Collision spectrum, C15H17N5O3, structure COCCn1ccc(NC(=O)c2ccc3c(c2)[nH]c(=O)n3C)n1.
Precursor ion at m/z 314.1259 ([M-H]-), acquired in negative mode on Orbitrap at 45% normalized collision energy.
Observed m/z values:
	132.0328[15] C7H4N2O-
	146.0484[5] C8H6N2O-
	147.0562[100] C8H7N2O-
	166.0619[4] C7H8N3O2-
	254.0682[5] C12H8N5O2-
	268.0840[6] C13H10N5O2-
	282.0997[5] C14H12N5O2-
	314.1260[10] C15H16N5O3-
